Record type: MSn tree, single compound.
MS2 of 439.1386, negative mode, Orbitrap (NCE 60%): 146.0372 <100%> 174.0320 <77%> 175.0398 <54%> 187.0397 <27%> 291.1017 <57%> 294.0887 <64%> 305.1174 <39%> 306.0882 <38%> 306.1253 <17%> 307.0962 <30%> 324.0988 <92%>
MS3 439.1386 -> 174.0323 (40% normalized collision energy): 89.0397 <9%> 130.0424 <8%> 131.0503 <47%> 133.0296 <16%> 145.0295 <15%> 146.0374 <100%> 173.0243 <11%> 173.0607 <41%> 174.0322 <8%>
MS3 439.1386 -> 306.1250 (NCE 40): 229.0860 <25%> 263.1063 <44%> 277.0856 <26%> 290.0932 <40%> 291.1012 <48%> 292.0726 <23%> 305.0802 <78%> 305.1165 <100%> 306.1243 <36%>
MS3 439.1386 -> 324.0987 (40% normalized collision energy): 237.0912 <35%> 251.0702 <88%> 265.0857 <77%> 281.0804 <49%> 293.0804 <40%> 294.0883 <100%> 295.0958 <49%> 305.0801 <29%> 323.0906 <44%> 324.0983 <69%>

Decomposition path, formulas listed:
C24H23O8- -(C14H17O5)-> C10H6O3-
C24H23O8- -(C4H5O5)-> C20H18O3-
C24H23O8- -(C5H7O3)-> C19H16O5-
Note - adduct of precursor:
[M-H]-
Which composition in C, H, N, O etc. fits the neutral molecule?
C24H24O8
What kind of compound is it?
Phenylpropanoids and polyketides > Depsides and depsidones
What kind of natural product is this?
Polyketides; Aromatic polyketides; Depsidones
Identify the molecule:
Auranticin A
Structure, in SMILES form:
CC=C(C)c1cc(OC)c(C)c2c1Oc1c(CO)c(O)cc(C(C)=CC(=O)O)c1C(=O)O2
Natural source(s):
Pycnidiophora aurantiaca
